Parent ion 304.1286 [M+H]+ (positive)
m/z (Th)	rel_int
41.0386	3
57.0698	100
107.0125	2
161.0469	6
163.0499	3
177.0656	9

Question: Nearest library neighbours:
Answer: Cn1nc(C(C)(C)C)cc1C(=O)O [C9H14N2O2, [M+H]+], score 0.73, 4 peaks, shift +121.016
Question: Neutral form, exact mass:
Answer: 303.1219
Question: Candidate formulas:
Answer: C13H19F2N3OS (-1.2 ppm), C15H17N3O4 (-1.9 ppm), C8H22FN5O2S2 (+4.7 ppm); 15 CHNOPSFCl formulas within 5 ppm
Question: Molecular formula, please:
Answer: C15H17N3O4
Question: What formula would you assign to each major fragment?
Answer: 177.0656 C9H9N2O2+; 163.0499 C8H7N2O2+; 57.0698 C4H9+
Question: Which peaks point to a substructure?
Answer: 57.0698 = butyl cation
Question: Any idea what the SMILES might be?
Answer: CC(C)(C)C(=O)Nc1nnc(-c2ccc3c(c2)OCCO3)o1
Question: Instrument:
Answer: Orbitrap ID-X
Question: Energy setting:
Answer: NCE 60
